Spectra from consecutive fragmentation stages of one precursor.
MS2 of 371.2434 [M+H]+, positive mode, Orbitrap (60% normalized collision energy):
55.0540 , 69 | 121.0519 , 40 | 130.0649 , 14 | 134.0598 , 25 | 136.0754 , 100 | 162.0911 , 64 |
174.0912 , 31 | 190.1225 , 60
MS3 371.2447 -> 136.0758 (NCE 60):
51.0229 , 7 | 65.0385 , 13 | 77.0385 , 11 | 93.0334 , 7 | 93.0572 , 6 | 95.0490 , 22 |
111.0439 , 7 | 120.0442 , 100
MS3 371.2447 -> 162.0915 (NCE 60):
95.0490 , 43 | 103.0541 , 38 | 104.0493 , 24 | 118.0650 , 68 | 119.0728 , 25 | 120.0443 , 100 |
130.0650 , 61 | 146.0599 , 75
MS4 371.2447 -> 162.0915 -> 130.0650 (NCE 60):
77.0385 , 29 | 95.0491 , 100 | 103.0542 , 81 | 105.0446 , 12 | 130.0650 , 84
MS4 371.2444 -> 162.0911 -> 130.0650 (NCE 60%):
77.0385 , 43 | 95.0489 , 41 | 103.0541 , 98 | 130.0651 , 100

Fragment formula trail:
C21H31N4O2+ -(C13H21N3O)-> C8H10NO+
C21H31N4O2+ -(C11H19N3O)-> C10H12NO+ -(CH4O)-> C9H8N+
C21H31N4O2+ -(C11H19N3O)-> C10H12NO+ -(CH4O)-> C9H8N+
{"formula": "C21H30N4O2", "name": "rac-(1R,2R)-2-{[1-(2-methoxyphenyl)piperidin-4-yl]amino}-4-[(1H-pyrazol-1-yl)methyl]cyclopentan-1-ol", "smiles": "COc1ccccc1N1CCC(NC2CC(Cn3cccn3)CC2O)CC1"}
